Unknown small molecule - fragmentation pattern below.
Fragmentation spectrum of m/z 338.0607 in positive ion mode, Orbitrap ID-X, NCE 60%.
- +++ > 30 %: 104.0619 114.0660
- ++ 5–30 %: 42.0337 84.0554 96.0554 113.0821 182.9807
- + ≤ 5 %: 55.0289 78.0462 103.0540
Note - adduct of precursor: [M+H]+
Which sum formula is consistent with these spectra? C13H16BrN5O
What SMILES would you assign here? Cc1nc(CNC(=O)NC(C)c2ccc(Br)cc2)n[nH]1
